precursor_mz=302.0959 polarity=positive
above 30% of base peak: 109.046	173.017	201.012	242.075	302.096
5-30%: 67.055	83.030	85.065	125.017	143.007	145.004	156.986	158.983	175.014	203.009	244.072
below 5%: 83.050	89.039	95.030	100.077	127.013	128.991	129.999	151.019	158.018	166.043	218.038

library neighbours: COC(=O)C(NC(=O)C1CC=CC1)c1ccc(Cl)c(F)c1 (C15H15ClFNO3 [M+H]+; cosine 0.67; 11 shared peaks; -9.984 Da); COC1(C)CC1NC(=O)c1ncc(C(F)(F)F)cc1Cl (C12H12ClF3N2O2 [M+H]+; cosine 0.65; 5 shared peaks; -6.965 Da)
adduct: [M+H]+
formula: C14H17ClFNO3
groups: ester; methoxy; secondary amine; benzene ring; aryl fluoride; aryl chloride
name: methyl 2-(4-chloro-3-fluorophenyl)-2-[(oxan-3-yl)amino]acetate
smiles: COC(=O)C(NC1CCCOC1)c1ccc(Cl)c(F)c1
instrument: Bruker timsTOF Pro 2
collision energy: stepped 20/40/60 eV
ccs: 168.2
